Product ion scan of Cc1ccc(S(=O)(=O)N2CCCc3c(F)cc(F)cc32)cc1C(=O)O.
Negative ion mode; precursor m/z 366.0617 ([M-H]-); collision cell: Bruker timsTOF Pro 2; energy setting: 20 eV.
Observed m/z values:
- dominant (above 30% of base peak): 168.063 / 232.025 / 322.072 / 366.061
- intermediate (5-30%): 154.009 / 155.017
- minor (below 5%): 258.110
CCS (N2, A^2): 178.0
